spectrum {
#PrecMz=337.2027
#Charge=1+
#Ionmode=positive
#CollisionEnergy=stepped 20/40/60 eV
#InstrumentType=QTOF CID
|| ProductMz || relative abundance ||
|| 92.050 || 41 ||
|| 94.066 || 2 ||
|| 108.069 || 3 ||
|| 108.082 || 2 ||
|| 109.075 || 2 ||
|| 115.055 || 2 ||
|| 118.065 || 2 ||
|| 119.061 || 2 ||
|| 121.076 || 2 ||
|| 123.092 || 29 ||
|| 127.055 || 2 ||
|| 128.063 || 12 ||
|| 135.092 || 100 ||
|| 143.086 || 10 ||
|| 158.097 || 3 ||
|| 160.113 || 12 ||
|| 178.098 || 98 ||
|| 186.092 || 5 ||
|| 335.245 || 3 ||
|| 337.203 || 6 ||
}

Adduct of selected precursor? [M+H]+
Possible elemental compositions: C20H24N4O (+1.2 ppm), C19H29ClN2O (-4.2 ppm), C19H28O5 (+5.2 ppm), C13H21FN10 (+5.8 ppm), C17H30F2O2S (+5.8 ppm); 27 CHNOPSFCl formulas within 10 ppm
Neutral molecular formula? C20H24N4O
Annotation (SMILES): C1c2ccccc2C2(CC2)CN1C(=O)NCc1cccnc1N(C)C
